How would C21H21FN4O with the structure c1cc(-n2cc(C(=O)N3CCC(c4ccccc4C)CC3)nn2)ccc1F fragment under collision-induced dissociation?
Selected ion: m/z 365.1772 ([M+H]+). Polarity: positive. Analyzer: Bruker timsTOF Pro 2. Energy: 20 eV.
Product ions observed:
pic 105.0704 intensité 219
pic 131.0860 intensité 58
pic 159.1174 intensité 62
pic 162.0355 intensité 87
pic 164.0510 intensité 675
pic 174.0921 intensité 192
pic 174.1283 intensité 999
pic 176.1439 intensité 75
pic 309.1772 intensité 74
pic 337.1716 intensité 152
pic 365.1787 intensité 115
